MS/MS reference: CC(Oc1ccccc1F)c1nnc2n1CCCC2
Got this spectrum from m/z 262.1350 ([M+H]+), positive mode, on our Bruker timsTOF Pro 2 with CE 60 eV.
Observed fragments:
data:
  108.0559: 113  # C5H6N3+
  109.0638: 73
  122.0717: 40  # C6H8N3+
  124.0872: 33  # C6H10N3+
  135.0795: 38
  136.0871: 23  # C7H10N3+
  150.1031: 999  # C8H12N3+
